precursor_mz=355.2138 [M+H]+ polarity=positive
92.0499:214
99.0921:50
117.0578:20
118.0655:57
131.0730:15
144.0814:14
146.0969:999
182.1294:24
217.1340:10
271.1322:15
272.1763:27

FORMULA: C20H26N4O2
PRECURSOR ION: C20H27N4O2+
SMILES: Cc1cc(CN2CCN(C(=O)C3(c4cccnc4)CCCC3)CC2)no1
INSTRUMENT: Bruker timsTOF Pro 2
COLLISION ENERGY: 40 eV
CCS: 181.3
